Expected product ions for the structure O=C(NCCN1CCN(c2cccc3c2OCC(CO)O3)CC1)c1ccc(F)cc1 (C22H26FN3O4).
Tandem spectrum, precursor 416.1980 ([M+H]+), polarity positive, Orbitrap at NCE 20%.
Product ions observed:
119.0856:448 120.0889:238 166.0665:999 251.1393:464 416.1980:928
